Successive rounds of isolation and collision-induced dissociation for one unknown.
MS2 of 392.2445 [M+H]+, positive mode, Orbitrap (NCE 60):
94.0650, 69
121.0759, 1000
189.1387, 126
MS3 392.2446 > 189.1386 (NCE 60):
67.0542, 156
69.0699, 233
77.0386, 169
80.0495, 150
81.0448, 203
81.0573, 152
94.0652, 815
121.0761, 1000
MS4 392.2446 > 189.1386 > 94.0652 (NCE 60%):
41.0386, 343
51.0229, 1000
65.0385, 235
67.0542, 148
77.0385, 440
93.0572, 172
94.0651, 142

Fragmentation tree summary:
C23H30N5O+ -(C11H13N3O)-> C12H17N2+ -(C6H9N)-> C6H8N+
Formula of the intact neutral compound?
C23H29N5O
Resolved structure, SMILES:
c12cn(C3CCCC3)nc1C(NC(=O)Nc1ccc(C(C)(C)C#N)cc1)CCC2
